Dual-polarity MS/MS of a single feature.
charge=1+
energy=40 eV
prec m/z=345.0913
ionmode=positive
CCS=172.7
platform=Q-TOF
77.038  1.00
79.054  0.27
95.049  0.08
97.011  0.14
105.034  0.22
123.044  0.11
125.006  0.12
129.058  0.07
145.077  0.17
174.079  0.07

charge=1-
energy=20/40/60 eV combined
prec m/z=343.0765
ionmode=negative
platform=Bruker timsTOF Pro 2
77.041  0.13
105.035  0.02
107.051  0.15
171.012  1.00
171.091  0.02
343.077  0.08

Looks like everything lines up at 344.0840 from 345.0913 as [M+H]+; 344.0838 from 343.0765 as [M-H]- neutral.
1. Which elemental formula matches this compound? C17H16N2O4S
2. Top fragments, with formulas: from the [M+H]+ precursor, 145.077 C9H9N2+, 105.034 C7H5O+, 97.011 C5H5S+, 79.054 C6H7+, 77.038 C6H5+
3. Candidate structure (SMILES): c1cccc(OC)c1S(=O)(=O)Nc1c(C)noc1-c1ccccc1
